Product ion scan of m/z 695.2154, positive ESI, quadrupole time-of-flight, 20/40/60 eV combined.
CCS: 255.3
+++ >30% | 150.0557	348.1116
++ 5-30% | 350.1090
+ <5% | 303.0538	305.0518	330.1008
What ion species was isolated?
[2M+H]+
What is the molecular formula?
C17H18ClN3O3
Assign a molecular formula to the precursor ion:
C34H37Cl2N6O6+
Note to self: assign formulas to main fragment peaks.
348.1116 C17H19ClN3O3+, 303.0538 C15H12ClN2O3+, 150.0557 C8H8NO2+
Annotation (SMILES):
Cc1ccc(C(=O)Nc2ccc(Cl)c(C(=O)N(C)C)c2)c(=O)n1C
